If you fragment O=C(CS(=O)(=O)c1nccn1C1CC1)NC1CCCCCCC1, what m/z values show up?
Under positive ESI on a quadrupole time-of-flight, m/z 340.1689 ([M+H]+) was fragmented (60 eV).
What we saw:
strong (>30%): 109.0763 [C6H9N2+] 107.0606 [C6H7N2+] 106.0531 [C6H6N2+] 80.0499 [C5H6N+] 69.0702 [C5H9+]
medium (5-30%): 114.9958 [C3H3N2OS+] 81.0452 [C4H5N2+] 69.0452 [C3H5N2+]
